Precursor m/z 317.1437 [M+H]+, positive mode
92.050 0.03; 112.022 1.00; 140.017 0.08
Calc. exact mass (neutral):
316.1358
Candidate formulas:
C8H22ClFN8S (+1.1 ppm), C16H20N4OS (+2.0 ppm), C11H26FN2O3PS (-6.8 ppm); 43 CHNOPSFCl formulas within 10 ppm
Proposed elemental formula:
C16H20N4OS
Write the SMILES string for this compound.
CCc1ncc(C(=O)N2CCN(Cc3ccccn3)CC2)s1
MS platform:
Bruker timsTOF Pro 2
CE:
60 eV
CCS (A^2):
178.1
